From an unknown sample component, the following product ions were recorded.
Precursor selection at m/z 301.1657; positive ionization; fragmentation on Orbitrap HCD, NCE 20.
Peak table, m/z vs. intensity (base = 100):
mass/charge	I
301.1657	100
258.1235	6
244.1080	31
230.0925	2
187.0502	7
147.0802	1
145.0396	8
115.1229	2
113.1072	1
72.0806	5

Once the [M+H]+ adduct is accounted for, M = 301.1657 - 1.0073 = 300.1584 Da.
We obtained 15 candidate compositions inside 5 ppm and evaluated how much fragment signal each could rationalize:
C16H20N4O2 -0.7 ppm, 100%
C13H24ClF3N2 +1.4 ppm, 70%
C8H24N6O4S +1.5 ppm, 21%
C8H22ClFN8O -1.6 ppm, 87%
Result: C16H20N4O2 explains the most MS/MS signal at -0.7 ppm, RDBE 9.
Interpreting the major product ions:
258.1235 C14H16N3O2+, loss of C2H5N
244.1080 C13H14N3O2+, loss of C3H7N
187.0502 C10H7N2O2+, loss of C6H14N2
145.0396 C8H5N2O+, loss of C8H16N2O
72.0806 C4H10N+, loss of C12H11N3O2
Correct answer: Cc1onc(-c2cccnc2)c1C(=O)N1CCCN(C)CC1 with formula C16H20N4O2
